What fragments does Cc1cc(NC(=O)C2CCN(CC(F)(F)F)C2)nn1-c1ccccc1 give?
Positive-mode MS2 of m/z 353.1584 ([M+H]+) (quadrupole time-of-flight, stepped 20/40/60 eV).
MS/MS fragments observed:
high, > 30 %	152.069 174.103 353.159
mid, 5–30 %	83.011 110.022 130.066 132.076 133.077 150.053 157.077 180.063 186.103 224.119 254.129 335.148
low, ≤ 5 %	117.058
Ion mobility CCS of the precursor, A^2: 180.5
